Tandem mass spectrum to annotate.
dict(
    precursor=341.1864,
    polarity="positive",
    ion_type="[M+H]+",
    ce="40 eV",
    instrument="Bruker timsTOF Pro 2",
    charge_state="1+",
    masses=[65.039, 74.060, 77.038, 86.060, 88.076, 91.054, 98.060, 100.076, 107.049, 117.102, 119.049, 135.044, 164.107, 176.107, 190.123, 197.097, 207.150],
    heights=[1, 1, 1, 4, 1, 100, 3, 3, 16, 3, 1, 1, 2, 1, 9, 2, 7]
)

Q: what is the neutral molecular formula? C20H24N2O3
Best-matching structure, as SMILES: O=C(Cc1ccccc1O)NCC1CN(Cc2ccccc2)CCO1
